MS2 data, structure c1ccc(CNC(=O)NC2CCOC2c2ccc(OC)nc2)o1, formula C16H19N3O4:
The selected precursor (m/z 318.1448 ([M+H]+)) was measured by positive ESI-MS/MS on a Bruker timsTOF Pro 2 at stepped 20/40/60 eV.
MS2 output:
81.0346;21
122.0608;6
138.0555;6
145.0530;3
148.0765;7
149.0730;3
150.0856;4
160.0763;7
162.0794;4
165.1031;13
177.0665;3
177.1029;9
178.0889;9
195.1139;100
221.0929;34
318.1451;32
